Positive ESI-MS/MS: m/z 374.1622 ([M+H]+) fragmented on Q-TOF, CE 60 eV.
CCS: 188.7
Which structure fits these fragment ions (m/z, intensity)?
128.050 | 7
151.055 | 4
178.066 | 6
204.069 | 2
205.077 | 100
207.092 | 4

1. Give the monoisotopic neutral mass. 373.1539
2. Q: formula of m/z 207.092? C14H11N2+
3. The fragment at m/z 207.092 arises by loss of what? C7H9N3O2
4. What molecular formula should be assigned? C21H19N5O2
5. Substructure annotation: amide, urea, benzene ring, pyridine, piperazine
6. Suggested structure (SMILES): O=C(c1cc(-c2cccnc2)nc2ccccc12)N1CCN2C(=O)NCC2C1
